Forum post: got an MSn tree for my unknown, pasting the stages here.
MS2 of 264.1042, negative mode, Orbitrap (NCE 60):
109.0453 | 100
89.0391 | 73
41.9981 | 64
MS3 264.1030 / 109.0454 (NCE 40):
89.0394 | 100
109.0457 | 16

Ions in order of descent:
C14H15FNO3-, minus C7H9NO3 gives C7H6F-
{"adduct": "[M-H]-", "formula": "C14H16FNO3", "smiles": "Cc1ccc(C(=O)N2CCC(C)(C(=O)O)C2)cc1F"}
